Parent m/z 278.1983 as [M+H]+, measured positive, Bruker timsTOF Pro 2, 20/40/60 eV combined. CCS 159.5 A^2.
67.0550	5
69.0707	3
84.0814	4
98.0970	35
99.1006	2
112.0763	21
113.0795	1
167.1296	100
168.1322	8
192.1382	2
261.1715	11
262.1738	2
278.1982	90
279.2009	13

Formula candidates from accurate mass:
C14H23N5O (+2.8 ppm), C12H28N3O2P (-3.2 ppm), C14H31NS2 (+4.4 ppm), C11H27N5OS (-9.4 ppm); 7 CHNOPSFCl formulas within 10 ppm
Molecular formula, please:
C14H23N5O
Which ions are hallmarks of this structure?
84.0814 = tetrahydropyridinium (piperidine type)
SMILES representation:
NC1CCC(C(=O)N2CCCC(Cn3cncn3)C2)C1
